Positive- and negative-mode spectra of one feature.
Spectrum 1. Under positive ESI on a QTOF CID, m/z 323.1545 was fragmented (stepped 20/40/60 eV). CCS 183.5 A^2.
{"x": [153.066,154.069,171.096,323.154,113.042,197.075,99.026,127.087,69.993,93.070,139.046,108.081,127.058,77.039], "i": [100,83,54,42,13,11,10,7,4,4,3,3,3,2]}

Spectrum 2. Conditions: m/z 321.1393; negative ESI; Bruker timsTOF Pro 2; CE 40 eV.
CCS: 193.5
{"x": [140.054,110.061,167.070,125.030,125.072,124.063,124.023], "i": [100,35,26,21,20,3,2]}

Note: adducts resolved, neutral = 322.1472 from 323.1545 as [M+H]+, 322.1466 from 321.1393 as [M-H]-.
{"formula": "C15H22N4O2S", "fragments": "from the [M+H]+ precursor, 197.075 C9H13N2OS+; 171.096 C8H15N2S+; 154.069 C8H12NS+; 153.066 C7H9N2O2+; 127.087 C6H11N2O+", "smiles": "CC(C)c1cc(NC(=O)NCc2nc(C(C)(C)C)cs2)no1"}
